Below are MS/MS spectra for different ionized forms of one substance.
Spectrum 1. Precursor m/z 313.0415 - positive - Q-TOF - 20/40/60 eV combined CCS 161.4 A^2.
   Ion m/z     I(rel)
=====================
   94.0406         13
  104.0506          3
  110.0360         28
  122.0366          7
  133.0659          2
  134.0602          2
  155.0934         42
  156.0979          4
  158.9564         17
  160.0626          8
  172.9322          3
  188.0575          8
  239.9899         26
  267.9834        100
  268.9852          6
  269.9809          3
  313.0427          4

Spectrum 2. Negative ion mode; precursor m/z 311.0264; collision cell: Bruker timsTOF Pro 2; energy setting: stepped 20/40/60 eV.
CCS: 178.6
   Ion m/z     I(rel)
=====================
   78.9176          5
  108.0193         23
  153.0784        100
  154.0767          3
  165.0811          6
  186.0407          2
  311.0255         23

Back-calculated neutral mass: 312.0342 from 313.0415 as [M+H]+, 312.0337 from 311.0264 as [M-H]-.
Question: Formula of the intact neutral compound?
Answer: C10H13BrN6O
Question: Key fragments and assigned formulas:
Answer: from the [M-H]- precursor, 153.0784 C6H9N4O-, 108.0193 C4H2N3O-, 78.9176 Br-
Question: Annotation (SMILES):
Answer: CN(C)C(=O)c1cn[nH]c1NCc1[nH]ncc1Br
